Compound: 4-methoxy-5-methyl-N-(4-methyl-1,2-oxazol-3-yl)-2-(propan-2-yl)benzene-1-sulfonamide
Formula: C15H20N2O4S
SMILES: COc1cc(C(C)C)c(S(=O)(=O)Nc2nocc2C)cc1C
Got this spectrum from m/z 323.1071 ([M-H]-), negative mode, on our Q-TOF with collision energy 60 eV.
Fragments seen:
63.961 = 13; 106.042 = 21; 133.066 = 100; 133.104 = 13; 147.082 = 5; 148.090 = 11; 149.061 = 15; 177.039 = 7
